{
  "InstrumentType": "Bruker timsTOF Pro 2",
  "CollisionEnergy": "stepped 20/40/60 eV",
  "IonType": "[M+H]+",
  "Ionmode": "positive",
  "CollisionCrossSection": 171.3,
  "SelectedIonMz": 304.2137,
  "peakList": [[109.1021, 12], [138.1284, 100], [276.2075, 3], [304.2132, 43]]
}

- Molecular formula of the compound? C16H25N5O
- Peak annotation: 138.1284 C9H16N+; 109.1021 C8H13+
- Annotation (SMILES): N1(C(=O)C2NCCC3CCCCC32)CCCn2nncc2C1
